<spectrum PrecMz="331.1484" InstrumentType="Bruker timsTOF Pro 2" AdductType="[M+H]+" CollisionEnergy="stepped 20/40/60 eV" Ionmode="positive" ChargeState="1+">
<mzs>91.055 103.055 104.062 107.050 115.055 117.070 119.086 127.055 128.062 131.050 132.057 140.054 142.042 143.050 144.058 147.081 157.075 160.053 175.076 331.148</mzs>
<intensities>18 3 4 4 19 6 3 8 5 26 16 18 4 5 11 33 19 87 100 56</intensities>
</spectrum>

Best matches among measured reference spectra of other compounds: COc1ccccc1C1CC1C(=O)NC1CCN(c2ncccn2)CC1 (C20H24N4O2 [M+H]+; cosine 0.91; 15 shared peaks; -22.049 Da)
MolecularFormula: C18H22N2O2S
Write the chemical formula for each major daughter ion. 175.076 C11H11O2+, 160.053 C10H8O2+, 147.081 C10H11O+, 131.050 C9H7O+, 115.055 C9H7+
Class-specific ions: 91.055 = benzyl/tropylium
Structure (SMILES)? COc1ccccc1C1CC1C(=O)NCc1nc(C(C)C)cs1
